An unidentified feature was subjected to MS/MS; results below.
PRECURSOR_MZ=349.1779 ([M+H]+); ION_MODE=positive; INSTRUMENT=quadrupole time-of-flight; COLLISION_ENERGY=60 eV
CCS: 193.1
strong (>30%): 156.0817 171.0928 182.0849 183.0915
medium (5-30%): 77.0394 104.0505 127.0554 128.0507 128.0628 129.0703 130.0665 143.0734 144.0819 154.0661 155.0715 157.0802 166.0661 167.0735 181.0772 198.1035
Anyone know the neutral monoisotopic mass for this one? 348.1699. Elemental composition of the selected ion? C19H21N6O+. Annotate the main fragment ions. 183.0915 C12H11N2+; 171.0928 C11H11N2+; 156.0817 C11H10N+. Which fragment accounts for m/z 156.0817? C11H10N+. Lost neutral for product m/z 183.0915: C7H10N4O. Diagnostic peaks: 77.0394 = phenyl. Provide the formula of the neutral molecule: C19H20N6O. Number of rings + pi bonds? 13. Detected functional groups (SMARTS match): amide, benzene ring, imidazole. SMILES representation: O=C(c1cn(C2CCC2)nn1)N1CCc2c(ncn2-c2ccccc2)C1.
